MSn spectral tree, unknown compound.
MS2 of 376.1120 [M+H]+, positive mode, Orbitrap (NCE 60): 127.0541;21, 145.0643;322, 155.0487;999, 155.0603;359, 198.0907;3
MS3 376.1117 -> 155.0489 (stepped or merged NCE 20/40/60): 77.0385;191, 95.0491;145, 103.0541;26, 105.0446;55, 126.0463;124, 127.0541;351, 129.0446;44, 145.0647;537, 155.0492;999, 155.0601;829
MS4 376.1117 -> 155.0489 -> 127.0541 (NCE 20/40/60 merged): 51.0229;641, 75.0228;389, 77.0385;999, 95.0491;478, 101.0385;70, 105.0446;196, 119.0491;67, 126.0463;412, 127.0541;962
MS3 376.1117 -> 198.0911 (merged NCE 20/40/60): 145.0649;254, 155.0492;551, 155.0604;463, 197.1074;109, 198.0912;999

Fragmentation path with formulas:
C21H18N3O2S+ -(C10H11N3OS)-> C11H7O+ -(CO)-> C10H7+
C21H18N3O2S+ -(C8H6N2OS)-> C13H12NO+
Question: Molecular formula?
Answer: C21H17N3O2S
Question: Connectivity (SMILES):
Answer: O=C(NCCNC(=O)c1cccc2ccccc12)c1nc2ccccc2s1
